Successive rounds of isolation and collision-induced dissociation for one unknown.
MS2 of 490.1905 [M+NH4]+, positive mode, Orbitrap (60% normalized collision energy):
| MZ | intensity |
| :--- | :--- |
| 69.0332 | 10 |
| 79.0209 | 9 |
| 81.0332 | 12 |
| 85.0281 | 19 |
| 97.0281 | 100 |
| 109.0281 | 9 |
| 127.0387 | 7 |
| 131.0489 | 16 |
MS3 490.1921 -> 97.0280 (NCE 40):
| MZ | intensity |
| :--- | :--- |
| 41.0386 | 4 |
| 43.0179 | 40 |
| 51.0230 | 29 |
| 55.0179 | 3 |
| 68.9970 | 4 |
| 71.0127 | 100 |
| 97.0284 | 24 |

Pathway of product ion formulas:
C21H32NO12+ -(C16H27NO10)-> C5H5O2+
formula: C21H28O12
smiles: C1(O)C(OC2(CO)OC(CO)C(OC(=O)C=Cc3ccccc3)C2O)OC(CO)C(O)C1O
